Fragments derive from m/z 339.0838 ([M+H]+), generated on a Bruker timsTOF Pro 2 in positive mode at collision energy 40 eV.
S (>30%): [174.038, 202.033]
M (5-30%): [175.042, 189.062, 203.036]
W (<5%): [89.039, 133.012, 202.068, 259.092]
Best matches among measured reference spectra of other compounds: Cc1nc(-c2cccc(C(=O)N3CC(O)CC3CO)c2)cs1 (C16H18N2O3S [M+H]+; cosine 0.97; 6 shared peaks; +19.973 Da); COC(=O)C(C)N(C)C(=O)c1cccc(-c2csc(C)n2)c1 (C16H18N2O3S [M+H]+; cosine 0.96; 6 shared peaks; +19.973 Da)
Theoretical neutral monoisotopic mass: 338.0759
Formulas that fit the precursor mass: C15H18N2O3S2 (+1.9 ppm), C13H15N4O5P (-4.4 ppm), C9H21Cl2FN4O2S (+5.6 ppm), C7H14F4N6O3S (-5.6 ppm), C15H13ClF2N4O (+5.7 ppm); 108 CHNOPSFCl formulas within 10 ppm
Assigned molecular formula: C15H18N2O3S2
Identify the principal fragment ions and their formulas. 202.033 C11H8NOS+; 174.038 C10H8NS+
Annotation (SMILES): Cc1nc(-c2cccc(C(=O)NC(C)CS(C)(=O)=O)c2)cs1
